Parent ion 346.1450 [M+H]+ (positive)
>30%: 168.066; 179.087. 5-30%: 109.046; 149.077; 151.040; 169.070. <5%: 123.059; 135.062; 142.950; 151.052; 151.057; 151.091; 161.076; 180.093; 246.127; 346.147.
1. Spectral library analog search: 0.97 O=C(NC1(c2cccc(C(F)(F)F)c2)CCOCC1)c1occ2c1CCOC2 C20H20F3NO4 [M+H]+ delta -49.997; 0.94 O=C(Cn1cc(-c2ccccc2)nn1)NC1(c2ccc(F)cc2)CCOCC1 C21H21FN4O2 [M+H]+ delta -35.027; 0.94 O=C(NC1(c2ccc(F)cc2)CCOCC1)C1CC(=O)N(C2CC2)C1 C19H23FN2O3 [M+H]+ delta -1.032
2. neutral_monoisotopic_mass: 345.1376
3. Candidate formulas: C19H20FNO4 (+0.3 ppm), C14H23F4NO2S (-2.4 ppm), C17H20ClN5O (+6.0 ppm), C12H25F2N3O2S2 (+6.1 ppm); 62 CHNOPSFCl formulas within 10 ppm
4. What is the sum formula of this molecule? C19H20FNO4
5. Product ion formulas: 179.087 C11H12FO+; 161.076 C11H10F+; 149.077 C10H10F+; 109.046 C7H6F+
6. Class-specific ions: 109.046 = fluorobenzyl
7. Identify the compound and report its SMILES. O=C(NC1(c2ccc(F)cc2)CCOCC1)c1occ2c1CCOC2
8. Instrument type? Bruker timsTOF Pro 2
9. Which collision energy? 20 eV
10. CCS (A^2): 263.3
